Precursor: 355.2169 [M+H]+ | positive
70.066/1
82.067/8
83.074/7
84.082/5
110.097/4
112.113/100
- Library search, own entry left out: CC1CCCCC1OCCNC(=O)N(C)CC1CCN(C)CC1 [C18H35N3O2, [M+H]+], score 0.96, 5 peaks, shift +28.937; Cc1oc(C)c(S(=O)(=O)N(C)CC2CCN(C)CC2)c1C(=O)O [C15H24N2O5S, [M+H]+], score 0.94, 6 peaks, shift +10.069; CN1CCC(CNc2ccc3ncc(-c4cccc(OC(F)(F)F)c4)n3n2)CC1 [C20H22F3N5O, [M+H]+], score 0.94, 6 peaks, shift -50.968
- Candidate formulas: C14H31FN4O3S (-1.3 ppm), C17H30N4O2S (+1.9 ppm), C16H32ClFN2O3 (+3.0 ppm), C16H35ClN2O2S (-3.3 ppm), C17H35FO2S2 (+9.5 ppm); 36 CHNOPSFCl formulas within 10 ppm
- Which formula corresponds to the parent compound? C17H30N4O2S
- What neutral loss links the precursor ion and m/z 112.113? C10H17N3O2S
- How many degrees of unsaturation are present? 5
- 2D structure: COCCN(CC1CCN(C)CC1)C(=O)c1nnc(C(C)(C)C)s1
- Which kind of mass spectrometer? Bruker timsTOF Pro 2
- Which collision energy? 60 eV
- Collision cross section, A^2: 186.7
